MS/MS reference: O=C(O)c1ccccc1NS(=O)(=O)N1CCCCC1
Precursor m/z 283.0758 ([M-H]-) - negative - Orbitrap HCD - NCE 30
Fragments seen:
134.0242=0.68 "C7H4NO2-"
155.0041=0.05 "C6H5NO2S-"
197.9859=1.00 "C7H4NO4S-"
239.0853=0.13 "C11H15N2O2S-"
283.0752=0.15 "C12H15N2O4S-"
